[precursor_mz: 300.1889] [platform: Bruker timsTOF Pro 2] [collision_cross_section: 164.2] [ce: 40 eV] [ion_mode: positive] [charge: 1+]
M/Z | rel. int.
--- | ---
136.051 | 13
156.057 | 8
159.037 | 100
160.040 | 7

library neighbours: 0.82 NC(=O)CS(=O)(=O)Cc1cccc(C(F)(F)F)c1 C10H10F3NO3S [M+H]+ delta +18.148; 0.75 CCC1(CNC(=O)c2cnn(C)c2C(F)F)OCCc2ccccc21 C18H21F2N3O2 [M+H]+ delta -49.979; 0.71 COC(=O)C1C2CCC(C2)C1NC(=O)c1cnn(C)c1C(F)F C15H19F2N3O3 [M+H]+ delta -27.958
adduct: [M+H]+
formula: C15H23F2N3O
fragments: 159.037 C6H5F2N2O+; 156.057 C6H7FN3O+; 136.051 C6H6N3O+
smiles: Cn1ncc(C(=O)N2CC(C)(C)CCC2(C)C)c1C(F)F
